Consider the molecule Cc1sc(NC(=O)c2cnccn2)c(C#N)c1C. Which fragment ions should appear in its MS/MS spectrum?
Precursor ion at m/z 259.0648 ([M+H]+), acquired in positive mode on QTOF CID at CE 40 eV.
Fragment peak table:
# HIGH (> 30 %)
79.030 [C4H3N2+]
# MID (5–30 %)
80.037 [C4H4N2+], 151.035 [C7H7N2S+], 163.033 [C8H7N2S+], 241.056 [C12H9N4S+]
# LOW (≤ 5 %)
126.038 [C6H8NS+], 154.032 [C7H8NOS+], 232.053 [C11H10N3OS+]
Ion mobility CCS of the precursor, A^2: 156.6
